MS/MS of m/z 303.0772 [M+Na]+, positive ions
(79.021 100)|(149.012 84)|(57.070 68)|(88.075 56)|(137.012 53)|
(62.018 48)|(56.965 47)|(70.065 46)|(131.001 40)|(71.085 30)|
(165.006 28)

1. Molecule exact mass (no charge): 280.0882
2. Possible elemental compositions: C13H16N2O3S (-0.7 ppm), C8H16F4N2O2S (+4.0 ppm), C10H17FN2O4S (-4.7 ppm); 17 CHNOPSFCl formulas within 5 ppm
3. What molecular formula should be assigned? C13H16N2O3S
4. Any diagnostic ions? 70.065 = pyrrolinium (proline/pyrrolidine immonium); 57.070 = butyl cation
5. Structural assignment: O=C(O)C1CC2CCCCC2N1C(=O)c1cscn1
6. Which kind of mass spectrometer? Orbitrap ID-X
7. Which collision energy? NCE 45%
